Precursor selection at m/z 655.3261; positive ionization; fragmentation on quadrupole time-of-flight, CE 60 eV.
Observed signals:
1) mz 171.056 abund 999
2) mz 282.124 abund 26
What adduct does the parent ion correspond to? [2M+H]+
If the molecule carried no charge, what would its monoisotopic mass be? 327.1583
Which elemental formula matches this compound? C18H21N3O3
Q: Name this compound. ethyl 1-[4-(1H-pyrazol-1-yl)benzoyl]piperidine-3-carboxylate
What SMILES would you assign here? O=C(c1ccc(-n2cccn2)cc1)N1CCCC(C(=O)OCC)C1
